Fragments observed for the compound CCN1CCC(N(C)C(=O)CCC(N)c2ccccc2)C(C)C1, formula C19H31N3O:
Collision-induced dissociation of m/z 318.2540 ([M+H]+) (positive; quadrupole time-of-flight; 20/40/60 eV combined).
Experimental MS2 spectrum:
mz,intensity,formula
126.1282,100,C8H16N+
301.2286,74,C19H29N2O+
318.2547,18,C19H32N3O+
157.1704,9,C9H21N2+
98.0972,8,C6H12N+
69.0707,6,C5H9+
117.0706,4,C9H9+
124.1135,4,C8H14N+
97.0888,3,C6H11N+
84.0813,3,C5H10N+
82.0649,2,C5H8N+
96.0817,2,C6H10N+
